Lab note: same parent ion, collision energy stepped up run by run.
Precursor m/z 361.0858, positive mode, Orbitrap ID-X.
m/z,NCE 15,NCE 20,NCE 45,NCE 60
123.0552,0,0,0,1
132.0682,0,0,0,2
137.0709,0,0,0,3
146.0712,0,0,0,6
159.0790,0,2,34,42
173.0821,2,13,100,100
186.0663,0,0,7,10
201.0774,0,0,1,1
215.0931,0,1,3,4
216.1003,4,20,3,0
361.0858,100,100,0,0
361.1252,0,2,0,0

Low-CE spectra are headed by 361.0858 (C17H15ClFN4O2+); high-CE spectra are headed by 173.0821 (C9H9N4+).
Anyone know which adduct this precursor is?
[M+H]+
Write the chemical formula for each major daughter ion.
216.1003 C11H12N4O+; 173.0821 C9H9N4+; 159.0790 C9H9N3+
What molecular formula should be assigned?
C17H14ClFN4O2
Structure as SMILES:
O=C(COc1ccc(F)cc1Cl)NCc1ccc(-n2ccnc2)nc1
